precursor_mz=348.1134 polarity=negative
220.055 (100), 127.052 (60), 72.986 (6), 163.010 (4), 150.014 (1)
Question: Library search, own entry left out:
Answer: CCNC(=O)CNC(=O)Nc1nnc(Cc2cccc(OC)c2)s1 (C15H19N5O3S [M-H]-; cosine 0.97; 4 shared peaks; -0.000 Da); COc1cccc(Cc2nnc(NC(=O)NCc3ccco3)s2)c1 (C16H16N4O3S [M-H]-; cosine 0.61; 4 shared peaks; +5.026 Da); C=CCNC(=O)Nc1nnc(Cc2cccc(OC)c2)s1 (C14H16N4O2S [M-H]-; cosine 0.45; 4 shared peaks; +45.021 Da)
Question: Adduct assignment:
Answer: [M-H]-
Question: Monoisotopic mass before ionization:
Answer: 349.1209
Question: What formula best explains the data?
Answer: C15H19N5O3S
Question: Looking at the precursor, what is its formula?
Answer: C15H18N5O3S-
Question: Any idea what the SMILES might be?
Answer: CCNC(=O)CNC(=O)Nc1nnc(Cc2ccc(OC)cc2)s1
Question: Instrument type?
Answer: Bruker timsTOF Pro 2
Question: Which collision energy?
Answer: 20/40/60 eV combined
Question: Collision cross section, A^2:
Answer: 203.4
